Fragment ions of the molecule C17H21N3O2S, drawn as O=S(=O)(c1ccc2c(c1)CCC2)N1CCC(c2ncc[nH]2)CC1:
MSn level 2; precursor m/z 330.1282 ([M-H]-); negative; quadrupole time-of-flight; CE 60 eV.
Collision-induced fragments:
strong (>30%): 196.044 132.082 130.066 121.077 106.054
medium (5-30%): 181.033 150.104 148.088 133.066 129.057 119.061 117.070 93.047 79.982 78.973 63.963
